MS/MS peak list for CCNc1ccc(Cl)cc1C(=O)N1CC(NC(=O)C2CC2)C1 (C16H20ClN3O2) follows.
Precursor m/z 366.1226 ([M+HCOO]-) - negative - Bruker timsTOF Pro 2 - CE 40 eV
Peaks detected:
**Strong [over 30%]** 84.044 [C4H6NO-]	154.042	178.007 [C9H5ClNO-]	179.039 [C9H8ClN2-]	223.064 [C11H12ClN2O-]
**Medium [5 to 30%]** 110.059 [C6H8NO-]	111.000 [C6H4Cl-]	126.012 [C6H5ClN-]	152.028 [C8H7ClN-]	172.077 [C11H10NO-]	197.051	235.064 [C12H12ClN2O-]
Collision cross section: 188.3
